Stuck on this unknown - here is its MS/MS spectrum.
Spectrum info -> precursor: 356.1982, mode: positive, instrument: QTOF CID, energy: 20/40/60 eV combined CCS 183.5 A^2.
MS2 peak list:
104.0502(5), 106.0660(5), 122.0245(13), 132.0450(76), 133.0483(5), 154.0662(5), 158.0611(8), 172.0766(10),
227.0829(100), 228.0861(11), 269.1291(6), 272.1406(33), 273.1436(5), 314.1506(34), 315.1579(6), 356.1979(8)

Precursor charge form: [M+H-H2O]+. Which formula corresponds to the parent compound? C20H27N3O4. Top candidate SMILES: O=C(CN1CCCCCC1=O)Nc1cccc(OCC(=O)N2CCCC2)c1.
